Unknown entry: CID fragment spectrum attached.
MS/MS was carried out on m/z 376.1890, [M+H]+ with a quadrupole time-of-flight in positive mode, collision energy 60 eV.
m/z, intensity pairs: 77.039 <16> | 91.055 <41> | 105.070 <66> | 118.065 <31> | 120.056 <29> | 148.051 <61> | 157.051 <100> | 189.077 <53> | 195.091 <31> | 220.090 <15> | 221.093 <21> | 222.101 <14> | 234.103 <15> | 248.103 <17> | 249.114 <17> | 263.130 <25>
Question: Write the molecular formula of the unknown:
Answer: C20H21N7O
Question: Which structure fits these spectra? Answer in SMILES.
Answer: C(c1cccc(CNC(=O)c2cn(C)nc2-c2cnn(C)c2)c1)n1cccn1
